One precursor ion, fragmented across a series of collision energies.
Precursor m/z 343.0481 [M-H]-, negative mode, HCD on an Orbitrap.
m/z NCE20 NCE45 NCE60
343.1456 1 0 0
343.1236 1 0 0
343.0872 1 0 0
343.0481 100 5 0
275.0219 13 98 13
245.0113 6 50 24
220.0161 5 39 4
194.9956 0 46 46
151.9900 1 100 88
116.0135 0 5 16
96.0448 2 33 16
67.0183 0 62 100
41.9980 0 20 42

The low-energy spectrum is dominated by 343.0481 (C17H12ClN2O4-), the high-energy spectrum by 67.0183 (C4H3O-).
fragments	275.0219 C13H8ClN2O3-, 245.0113 C12H6ClN2O2-, 220.0161 C11H7ClNO2-, 194.9956 C8H4ClN2O2-, 151.9900 C7H3ClNO-, 116.0135 C7H2NO-, 96.0448 C5H6NO-, 67.0183 C4H3O-
formula	C17H13ClN2O4
smiles	o1cccc1C(=O)Nc1ccc(Cl)cc1C(=O)NCc1ccco1
